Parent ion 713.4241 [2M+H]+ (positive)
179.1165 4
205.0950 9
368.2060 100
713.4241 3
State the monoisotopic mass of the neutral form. 356.2100. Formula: C21H28N2O3. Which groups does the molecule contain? amide; benzene ring; morpholine. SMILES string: C1CC1C(=O)Nc1cccc(C(=O)N2CC(C)(C)OC3(CCCC3)C2)c1. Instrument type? Bruker timsTOF Pro 2. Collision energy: stepped 20/40/60 eV. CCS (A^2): 266.0.
